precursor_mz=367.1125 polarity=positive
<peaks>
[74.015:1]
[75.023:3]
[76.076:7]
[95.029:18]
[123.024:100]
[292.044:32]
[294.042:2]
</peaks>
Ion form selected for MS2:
[M+H]+
Formula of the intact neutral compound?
C17H19FN2O4S
Any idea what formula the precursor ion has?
C17H20FN2O4S+
Key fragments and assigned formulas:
292.044 C14H11FNO3S+, 123.024 C7H4FO+, 95.029 C6H4F+, 76.076 C3H10NO+
SMILES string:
CN(CCO)S(=O)(=O)c1ccccc1CNC(=O)c1ccccc1F
MS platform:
Bruker timsTOF Pro 2
Which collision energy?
stepped 20/40/60 eV
Collision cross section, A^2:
177.1
